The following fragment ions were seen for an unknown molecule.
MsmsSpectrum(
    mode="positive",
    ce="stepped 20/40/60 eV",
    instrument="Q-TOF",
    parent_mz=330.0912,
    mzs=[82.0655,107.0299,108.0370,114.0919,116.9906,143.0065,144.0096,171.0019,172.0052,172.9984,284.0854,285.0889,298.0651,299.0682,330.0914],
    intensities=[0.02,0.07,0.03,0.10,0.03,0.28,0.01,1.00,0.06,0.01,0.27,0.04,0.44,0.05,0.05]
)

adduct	[M+H]+
neutral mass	329.0830
precursor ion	C15H18ClFNO4+
fragments	298.0651 C14H14ClFNO3+; 171.0019 C8H5ClFO+; 143.0065 C7H5ClF+
neutral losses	CH4O (methanol) to 298.0651
formula	C15H17ClFNO4
rdbe	7
groups	carboxylic acid, amide, methoxy, benzene ring, pyrrolidine, aryl fluoride, aryl chloride
smiles	COCC1(C(=O)O)CCCN1C(=O)c1ccc(C)c(Cl)c1F
